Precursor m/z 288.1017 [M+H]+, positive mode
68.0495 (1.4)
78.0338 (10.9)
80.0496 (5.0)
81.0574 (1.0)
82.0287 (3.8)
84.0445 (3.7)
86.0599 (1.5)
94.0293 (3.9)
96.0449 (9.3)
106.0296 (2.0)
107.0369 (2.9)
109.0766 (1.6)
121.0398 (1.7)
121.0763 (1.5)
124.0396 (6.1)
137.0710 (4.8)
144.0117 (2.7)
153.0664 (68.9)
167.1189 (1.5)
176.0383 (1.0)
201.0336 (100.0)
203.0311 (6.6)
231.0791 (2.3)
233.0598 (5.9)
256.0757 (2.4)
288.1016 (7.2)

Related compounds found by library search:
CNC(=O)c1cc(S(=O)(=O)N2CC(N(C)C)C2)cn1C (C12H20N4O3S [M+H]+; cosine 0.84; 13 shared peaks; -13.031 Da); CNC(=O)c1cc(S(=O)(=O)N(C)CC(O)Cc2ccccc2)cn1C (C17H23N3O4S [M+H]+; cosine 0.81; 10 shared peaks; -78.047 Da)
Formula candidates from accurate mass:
C11H14F5NO2 (-0.2 ppm), C11H17N3O4S (+1.6 ppm), C7H16F2N5O3P (-5.1 ppm), C11H18ClN5S (-9.5 ppm); 39 CHNOPSFCl formulas within 10 ppm
What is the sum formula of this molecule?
C11H17N3O4S
What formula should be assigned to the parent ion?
C11H18N3O4S+
Exercise: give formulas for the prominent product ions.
201.0336 C7H9N2O3S+; 137.0710 C7H9N2O+; 84.0445 C4H6NO+; 80.0496 C5H6N+; 78.0338 C5H4N+
RDBE:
5
Tentative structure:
CNC(=O)c1cc(S(=O)(=O)N2CC(OC)C2)cn1C
Assigned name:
4-[(3-methoxyazetidin-1-yl)sulfonyl]-N,1-dimethyl-1H-pyrrole-2-carboxamide
Which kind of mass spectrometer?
Bruker timsTOF Pro 2
Collision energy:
20/40/60 eV combined
CCS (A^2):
165.7
